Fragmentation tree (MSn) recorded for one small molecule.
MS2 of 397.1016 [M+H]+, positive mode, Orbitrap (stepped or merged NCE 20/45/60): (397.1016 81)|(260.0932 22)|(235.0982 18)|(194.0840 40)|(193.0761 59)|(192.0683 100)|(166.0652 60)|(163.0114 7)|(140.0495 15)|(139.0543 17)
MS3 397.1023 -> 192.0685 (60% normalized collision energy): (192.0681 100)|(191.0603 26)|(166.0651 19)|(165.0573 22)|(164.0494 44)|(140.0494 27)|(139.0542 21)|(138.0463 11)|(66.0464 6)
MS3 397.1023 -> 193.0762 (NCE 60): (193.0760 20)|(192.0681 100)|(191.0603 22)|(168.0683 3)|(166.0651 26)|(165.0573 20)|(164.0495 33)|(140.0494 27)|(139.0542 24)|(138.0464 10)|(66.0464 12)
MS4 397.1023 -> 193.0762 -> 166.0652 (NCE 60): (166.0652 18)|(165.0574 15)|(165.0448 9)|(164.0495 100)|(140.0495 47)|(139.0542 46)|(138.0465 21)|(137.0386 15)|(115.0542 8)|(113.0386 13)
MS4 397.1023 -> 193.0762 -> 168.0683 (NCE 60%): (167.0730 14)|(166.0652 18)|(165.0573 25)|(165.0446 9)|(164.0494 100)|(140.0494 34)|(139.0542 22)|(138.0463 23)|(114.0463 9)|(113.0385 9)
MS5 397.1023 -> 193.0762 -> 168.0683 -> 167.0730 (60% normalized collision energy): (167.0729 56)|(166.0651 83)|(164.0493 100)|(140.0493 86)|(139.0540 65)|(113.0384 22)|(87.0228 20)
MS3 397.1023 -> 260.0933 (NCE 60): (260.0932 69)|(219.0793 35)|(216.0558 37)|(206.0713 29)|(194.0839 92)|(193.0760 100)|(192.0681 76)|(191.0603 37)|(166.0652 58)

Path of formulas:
C19H12F3N6O+ -(C6H3F3N4O)-> C13H9N2+ -(CHN)-> C12H8N+
C19H12F3N6O+ -(C6H3F3N4O)-> C13H9N2+ -(C2H)-> C11H8N2+
- From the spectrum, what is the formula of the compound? C19H11F3N6O
- Enter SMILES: FC(F)(F)c1cc(Oc2ccc(-n3ncc4ccccc43)cc2)n2ncnc2n1
